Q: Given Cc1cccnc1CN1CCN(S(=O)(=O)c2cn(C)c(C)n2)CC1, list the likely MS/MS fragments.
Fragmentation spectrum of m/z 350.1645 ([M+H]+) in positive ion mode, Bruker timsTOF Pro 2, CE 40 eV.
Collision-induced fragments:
INTENSE:
106.066 [C7H8N+] / 107.074 [C7H9N+]
MODERATE:
97.077 [C5H9N2+] / 132.082 [C9H10N+] / 135.092 [C8H11N2+] / 147.093 [C9H11N2+] / 149.108 [C9H13N2+] / 159.023 / 161.108 [C10H13N2+] / 190.135 [C11H16N3+] / 350.165 [C16H24N5O2S+]
